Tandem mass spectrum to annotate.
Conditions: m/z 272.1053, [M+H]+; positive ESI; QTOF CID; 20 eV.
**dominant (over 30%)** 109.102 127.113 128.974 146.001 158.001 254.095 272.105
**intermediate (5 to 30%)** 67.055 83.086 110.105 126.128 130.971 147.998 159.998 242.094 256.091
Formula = C13H18ClNO3
Smiles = CC(C)C1OCCC1CNC(=O)c1ccc(Cl)o1
